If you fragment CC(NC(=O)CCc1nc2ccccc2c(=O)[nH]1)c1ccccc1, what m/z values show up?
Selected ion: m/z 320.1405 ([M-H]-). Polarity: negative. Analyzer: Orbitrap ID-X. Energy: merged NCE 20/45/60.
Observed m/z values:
41.9984 3
158.0485 6
171.0561 75
173.0717 9
199.0507 32
320.1388 100
